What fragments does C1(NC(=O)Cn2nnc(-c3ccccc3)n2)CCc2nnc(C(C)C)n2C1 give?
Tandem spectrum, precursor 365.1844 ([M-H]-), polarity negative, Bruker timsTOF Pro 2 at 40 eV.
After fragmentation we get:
mzs = np.array([89.0417,102.0354,104.0533,117.0460,145.0514,159.0693,162.1031])
intensities = np.array([71,999,56,542,386,42,198])
CCS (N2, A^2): 196.0
